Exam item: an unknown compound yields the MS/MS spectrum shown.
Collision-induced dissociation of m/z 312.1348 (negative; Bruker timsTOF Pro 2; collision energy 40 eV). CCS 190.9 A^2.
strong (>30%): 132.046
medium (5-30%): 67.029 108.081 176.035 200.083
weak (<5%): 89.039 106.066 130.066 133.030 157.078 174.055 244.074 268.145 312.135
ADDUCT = [M-H]-
FORMULA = C17H19N3O3
SMILES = Cc1cc(NC(=O)c2ccnn2C2CCCC2)ccc1C(=O)O
